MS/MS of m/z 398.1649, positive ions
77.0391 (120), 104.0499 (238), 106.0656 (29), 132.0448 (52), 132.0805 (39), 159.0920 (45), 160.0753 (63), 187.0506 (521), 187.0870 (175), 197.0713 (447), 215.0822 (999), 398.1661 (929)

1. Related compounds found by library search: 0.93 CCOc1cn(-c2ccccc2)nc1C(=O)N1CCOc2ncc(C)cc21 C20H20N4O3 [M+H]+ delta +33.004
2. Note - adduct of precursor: [M+H]+
3. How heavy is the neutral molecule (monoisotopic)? 397.1572
4. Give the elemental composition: C20H23N5O2S
5. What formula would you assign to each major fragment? 215.0822 C12H11N2O2+; 197.0713 C12H9N2O+; 187.0870 C11H11N2O+; 187.0506 C10H7N2O2+; 159.0920 C10H11N2+; 77.0391 C6H5+
6. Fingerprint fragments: 77.0391 = phenyl
7. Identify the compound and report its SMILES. CCOc1cn(-c2ccccc2)nc1C(=O)N1CCN(c2nc(C)cs2)CC1
8. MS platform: Bruker timsTOF Pro 2
9. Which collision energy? 20/40/60 eV combined
10. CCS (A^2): 191.6
